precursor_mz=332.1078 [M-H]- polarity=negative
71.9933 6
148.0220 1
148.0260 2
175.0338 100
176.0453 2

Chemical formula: C16H19N3O3S. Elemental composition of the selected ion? C16H18N3O3S-. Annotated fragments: 175.0338 C9H7N2S-. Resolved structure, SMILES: O=C(NCC1(O)CCOCC1)Nc1ncc(-c2ccccc2)s1. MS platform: Bruker timsTOF Pro 2. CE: 40 eV. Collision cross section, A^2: 184.4.
